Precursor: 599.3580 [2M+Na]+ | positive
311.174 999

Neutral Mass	288.1838
Formula	C17H24N2O2
Instrument	Bruker timsTOF Pro 2
Collision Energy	40 eV
Ccs	246.6
